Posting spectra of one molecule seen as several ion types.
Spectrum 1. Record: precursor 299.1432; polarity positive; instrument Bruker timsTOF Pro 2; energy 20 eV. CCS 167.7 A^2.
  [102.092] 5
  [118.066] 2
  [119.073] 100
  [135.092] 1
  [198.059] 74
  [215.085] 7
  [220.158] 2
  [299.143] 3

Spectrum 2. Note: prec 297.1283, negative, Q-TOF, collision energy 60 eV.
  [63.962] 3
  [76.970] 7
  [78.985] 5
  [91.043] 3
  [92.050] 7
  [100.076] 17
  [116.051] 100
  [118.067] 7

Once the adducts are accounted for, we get 298.1359 from 299.1432 as [M+H]+; 298.1356 from 297.1283 as [M-H]-.
Formula: C14H22N2O3S
Fragments: from the [M-H]- precursor, 118.067 C8H8N-, 116.051 C8H6N-, 100.076 C5H10NO-, 92.050 C6H6N-, 76.970 CHO2S-
Smiles: CC(C)CC(=O)NC(C)c1ccccc1NS(C)(=O)=O
